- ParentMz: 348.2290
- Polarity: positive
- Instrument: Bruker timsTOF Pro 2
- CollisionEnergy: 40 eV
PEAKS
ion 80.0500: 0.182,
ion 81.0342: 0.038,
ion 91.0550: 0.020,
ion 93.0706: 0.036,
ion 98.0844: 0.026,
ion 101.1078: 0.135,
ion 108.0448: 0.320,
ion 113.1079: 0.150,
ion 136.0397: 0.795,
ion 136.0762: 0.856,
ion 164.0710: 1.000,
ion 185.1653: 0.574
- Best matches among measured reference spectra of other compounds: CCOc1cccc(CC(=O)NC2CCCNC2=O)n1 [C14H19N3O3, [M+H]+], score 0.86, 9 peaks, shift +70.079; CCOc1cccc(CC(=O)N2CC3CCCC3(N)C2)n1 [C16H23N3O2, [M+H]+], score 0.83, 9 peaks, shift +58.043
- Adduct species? [M+H]+
- What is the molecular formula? C19H29N3O3
- Proposed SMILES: C1(C)CN(C2CCOCC2)CCN1C(=O)Cc1cccc(OCC)n1
